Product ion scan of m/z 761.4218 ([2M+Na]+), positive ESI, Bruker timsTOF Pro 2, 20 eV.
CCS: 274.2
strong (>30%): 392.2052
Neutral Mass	369.2165
Formula	C20H27N5O2
Precursor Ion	C40H54N10NaO4+
Fragments	392.2052 C20H27N5NaO2+
